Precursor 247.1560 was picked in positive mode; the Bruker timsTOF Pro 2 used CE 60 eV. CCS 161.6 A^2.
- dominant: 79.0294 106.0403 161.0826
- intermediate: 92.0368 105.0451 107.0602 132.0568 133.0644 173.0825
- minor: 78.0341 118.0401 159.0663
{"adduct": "[M+H]+", "formula": "C13H18N4O", "smiles": "CCc1nc(C#N)cc(N2CCC(OC)CC2)n1"}
